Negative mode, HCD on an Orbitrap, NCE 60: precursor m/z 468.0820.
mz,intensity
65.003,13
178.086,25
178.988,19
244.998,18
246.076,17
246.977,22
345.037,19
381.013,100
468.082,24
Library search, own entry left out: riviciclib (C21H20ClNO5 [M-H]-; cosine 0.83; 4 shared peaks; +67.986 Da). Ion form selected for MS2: [M-H]-. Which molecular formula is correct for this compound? C22H19ClF3NO5. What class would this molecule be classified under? Flavones. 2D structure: CN1CCC(c2c(O)cc(O)c3c(=O)cc(-c4ccc(C(F)(F)F)cc4Cl)oc23)C1CO. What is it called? Voruciclib.
